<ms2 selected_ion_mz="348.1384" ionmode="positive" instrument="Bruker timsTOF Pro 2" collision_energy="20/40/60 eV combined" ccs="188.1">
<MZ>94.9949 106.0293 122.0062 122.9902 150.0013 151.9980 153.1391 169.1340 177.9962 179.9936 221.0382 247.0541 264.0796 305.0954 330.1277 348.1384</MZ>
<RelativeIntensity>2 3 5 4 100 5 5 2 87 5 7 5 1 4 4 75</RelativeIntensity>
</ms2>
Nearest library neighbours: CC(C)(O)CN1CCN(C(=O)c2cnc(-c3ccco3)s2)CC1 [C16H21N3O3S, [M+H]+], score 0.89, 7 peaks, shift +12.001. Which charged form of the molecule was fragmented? [M+H]+. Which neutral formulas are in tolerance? C10H21N9OS2 (+0.2 ppm), C17H21N3O3S (+2.2 ppm), C15H23FNO5P (+3.8 ppm), C10H24ClFN5O3P (+6.3 ppm), C13H27ClFNO4S (-6.4 ppm); 72 CHNOPSFCl formulas within 10 ppm. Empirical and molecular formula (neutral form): C17H21N3O3S. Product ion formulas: 330.1277 C17H20N3O2S+; 305.0954 C15H17N2O3S+; 247.0541 C12H11N2O2S+; 221.0382 C10H9N2O2S+; 177.9962 C8H4NO2S+; 153.1391 C9H17N2+; 150.0013 C7H4NOS+; 122.0062 C6H4NS+. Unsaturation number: 9. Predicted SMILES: O=C(c1cnc(-c2ccco2)s1)N1CCN(C2CCCC2O)CC1.
